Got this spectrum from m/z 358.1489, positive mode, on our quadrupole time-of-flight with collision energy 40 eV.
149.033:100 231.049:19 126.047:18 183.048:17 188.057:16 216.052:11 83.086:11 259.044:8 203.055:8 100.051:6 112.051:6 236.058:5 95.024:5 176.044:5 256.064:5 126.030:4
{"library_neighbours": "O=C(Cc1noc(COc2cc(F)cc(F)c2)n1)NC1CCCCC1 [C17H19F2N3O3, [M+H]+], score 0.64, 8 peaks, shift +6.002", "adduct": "[M+H]+", "neutral_mass": "357.1413", "candidate_formulas": "C15H18F3N5O2 (+1.0 ppm), C20H21ClFN3 (+2.3 ppm), C11H25FN5O3PS (+4.6 ppm), C15H30Cl2NO2P (+7.0 ppm), C21H16FN5 (+7.4 ppm); 64 CHNOPSFCl formulas within 10 ppm", "formula": "C15H18F3N5O2", "smiles": "O=C(Cc1noc(Cn2ccc(C(F)(F)F)n2)n1)NC1CCCCC1", "name": "N-cyclohexyl-2-(5-{[3-(trifluoromethyl)-1H-pyrazol-1-yl]methyl}-1,2,4-oxadiazol-3-yl)acetamide"}
